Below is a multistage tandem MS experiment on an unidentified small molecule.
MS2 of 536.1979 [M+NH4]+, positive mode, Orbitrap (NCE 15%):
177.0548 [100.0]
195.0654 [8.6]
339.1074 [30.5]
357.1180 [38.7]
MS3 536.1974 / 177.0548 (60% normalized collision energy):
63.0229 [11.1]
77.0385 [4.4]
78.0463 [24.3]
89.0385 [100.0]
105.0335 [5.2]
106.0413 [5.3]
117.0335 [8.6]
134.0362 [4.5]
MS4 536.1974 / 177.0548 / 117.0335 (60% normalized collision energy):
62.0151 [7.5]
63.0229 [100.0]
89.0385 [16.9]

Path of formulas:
C22H34NO14+, minus C12H25NO11 gives C10H9O3+, minus C2H4O2 gives C8H5O+
Molecular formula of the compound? C22H30O14
Chemotaxonomic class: Cinnamic acids and derivatives / Hydroxycinnamic acids and derivatives
Natural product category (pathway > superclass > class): Shikimates and Phenylpropanoids / Phenylpropanoids (C6-C3)
Structure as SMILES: COc1cc(C=CC(=O)OCC2OC(OC3(CO)OC(CO)C(O)C3O)C(O)C(O)C2O)ccc1O
Name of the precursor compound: Arillatose B
Reported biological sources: Beta vulgaris
